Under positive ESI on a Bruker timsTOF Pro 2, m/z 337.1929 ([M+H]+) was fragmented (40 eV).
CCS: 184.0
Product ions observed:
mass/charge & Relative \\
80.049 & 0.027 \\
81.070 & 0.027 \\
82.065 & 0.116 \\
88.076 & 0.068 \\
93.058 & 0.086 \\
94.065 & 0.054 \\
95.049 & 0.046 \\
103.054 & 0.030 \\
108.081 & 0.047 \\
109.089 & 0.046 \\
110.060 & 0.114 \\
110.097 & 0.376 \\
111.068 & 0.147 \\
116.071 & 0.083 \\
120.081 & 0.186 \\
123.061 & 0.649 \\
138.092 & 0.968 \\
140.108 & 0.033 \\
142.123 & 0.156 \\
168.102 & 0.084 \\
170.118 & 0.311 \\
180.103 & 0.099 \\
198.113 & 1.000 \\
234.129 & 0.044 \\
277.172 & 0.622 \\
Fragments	277.172 C16H22FN2O+, 198.113 C10H16NO3+, 170.118 C9H16NO2+, 142.123 C8H16NO+, 138.092 C8H12NO+, 123.061 C8H8F+, 111.068 C6H9NO+, 110.097 C7H12N+
Formula	C18H25FN2O3
Smiles	COC(=O)C(C)N1CCC(C(=O)NCc2ccc(C)c(F)c2)CC1
Name	methyl 2-(4-{[(3-fluoro-4-methylphenyl)methyl]carbamoyl}piperidin-1-yl)propanoate
